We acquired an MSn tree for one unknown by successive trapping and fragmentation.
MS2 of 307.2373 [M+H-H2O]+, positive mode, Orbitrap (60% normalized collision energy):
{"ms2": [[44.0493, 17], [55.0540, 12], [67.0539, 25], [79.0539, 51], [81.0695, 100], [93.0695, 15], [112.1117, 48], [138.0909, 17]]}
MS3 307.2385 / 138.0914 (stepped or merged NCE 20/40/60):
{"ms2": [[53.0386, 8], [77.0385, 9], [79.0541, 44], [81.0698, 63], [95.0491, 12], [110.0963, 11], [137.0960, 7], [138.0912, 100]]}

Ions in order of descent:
C18H31N2O2+, minus C10H19NO gives C8H12NO+
Q: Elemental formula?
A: C18H32N2O3
Q: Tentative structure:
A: CN(CC1(O)CCCC1)C(=O)NC1CCOC2(CCCCC2)C1
